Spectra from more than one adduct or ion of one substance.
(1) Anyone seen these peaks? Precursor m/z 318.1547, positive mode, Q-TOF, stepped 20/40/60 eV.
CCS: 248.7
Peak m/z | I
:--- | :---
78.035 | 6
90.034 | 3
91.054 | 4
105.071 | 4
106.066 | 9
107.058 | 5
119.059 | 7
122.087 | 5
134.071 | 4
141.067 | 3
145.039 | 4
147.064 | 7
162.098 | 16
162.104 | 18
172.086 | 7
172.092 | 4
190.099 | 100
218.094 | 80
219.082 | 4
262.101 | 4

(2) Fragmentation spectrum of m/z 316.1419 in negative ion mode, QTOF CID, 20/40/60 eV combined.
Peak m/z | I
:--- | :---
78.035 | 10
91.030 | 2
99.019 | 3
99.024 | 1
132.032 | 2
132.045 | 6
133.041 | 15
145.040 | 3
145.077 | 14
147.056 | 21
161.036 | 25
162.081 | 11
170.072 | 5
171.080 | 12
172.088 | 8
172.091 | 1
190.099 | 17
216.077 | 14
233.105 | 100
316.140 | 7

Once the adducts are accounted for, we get 317.1474 from 318.1547 as [M+H]+, 317.1492 from 316.1419 as [M-H]-.
FORMULA: C15H19N5O3
FRAGMENTS: from the [M+H]+ precursor, 218.094 C11H12N3O2+, 190.099 C10H12N3O+, 162.104 C9H12N3+, 134.071 C7H8N3+, 122.087 C7H10N2+
SMILES: C=CCNC(=O)NC(=O)Cn1nc(CC)c(CC)c(C#N)c1=O
